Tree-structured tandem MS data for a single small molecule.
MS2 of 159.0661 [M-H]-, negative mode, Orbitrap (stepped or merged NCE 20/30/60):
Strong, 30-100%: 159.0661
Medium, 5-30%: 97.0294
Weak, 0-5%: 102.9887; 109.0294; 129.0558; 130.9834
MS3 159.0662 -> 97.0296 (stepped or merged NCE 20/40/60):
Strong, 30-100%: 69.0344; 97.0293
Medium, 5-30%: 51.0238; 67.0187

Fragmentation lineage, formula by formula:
C7H11O4- -(C2H6O2)-> C5H5O2-
- What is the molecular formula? C7H12O4
- Inferred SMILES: COC(C(=O)O)C1CCOC1
- Compound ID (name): 2-methoxy-2-(oxolan-3-yl)acetic acid
